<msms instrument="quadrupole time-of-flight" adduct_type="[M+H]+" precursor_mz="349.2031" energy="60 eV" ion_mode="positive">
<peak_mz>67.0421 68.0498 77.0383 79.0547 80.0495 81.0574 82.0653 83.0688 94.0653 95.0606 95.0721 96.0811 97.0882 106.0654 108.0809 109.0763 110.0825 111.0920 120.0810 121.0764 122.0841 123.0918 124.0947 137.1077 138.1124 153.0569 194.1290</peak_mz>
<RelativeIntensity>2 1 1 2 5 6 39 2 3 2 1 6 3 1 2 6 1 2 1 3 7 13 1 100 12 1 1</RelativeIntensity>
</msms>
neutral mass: 348.1950
formula: C21H24N4O
groups: amide, nitrile, benzene ring, pyrazole
smiles: Cc1nn(C)c(C)c1C(C)C(=O)N1CC=C(c2ccc(C#N)cc2)CC1
